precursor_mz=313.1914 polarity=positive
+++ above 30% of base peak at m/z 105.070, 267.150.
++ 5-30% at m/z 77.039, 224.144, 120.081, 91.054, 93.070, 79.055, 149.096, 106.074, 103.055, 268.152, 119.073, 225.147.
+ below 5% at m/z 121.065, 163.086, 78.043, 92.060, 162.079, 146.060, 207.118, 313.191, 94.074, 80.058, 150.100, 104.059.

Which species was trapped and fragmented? [M+H]+. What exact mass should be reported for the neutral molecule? 312.1838. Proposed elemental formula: C19H24N2O2. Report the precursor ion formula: C19H25N2O2+. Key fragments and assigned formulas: 267.150 C17H19N2O+, 120.081 C8H10N+, 105.070 C8H9+, 91.054 C7H7+, 77.039 C6H5+. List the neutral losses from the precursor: C2H6O (ethanol) to 267.150. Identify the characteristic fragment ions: 91.054 = benzyl/tropylium, 77.039 = phenyl. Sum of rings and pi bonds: 9. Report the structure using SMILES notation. CCOCc1ccc(CNC(=O)NCc2ccc(C)cc2)cc1. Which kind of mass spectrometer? Bruker timsTOF Pro 2. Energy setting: 20/40/60 eV combined. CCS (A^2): 181.8.
